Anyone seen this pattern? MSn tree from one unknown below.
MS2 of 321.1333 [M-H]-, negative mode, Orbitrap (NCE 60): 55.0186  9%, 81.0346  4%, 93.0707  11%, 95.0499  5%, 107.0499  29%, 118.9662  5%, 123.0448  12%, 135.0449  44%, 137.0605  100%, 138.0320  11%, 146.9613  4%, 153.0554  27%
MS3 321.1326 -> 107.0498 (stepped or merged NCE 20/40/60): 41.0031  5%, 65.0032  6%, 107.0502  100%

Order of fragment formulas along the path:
C17H21O6- -(C10H14O5)-> C7H7O-
Formula: C17H22O6
Smiles: COC1(C)C(O)C(=O)C(C)=C(Oc2cc(C)cc(O)c2C)C1O
